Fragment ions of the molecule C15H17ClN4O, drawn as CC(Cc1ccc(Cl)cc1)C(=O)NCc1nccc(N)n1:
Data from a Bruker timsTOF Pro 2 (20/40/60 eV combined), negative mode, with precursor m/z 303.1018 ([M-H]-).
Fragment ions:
LOW ABUNDANCE (up to 5%): m/z 267.126
LESS ABUNDANT (5 to 30%): m/z 94.041
ABUNDANT (over 30%): m/z 123.068 / 303.102
CCS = 175.7
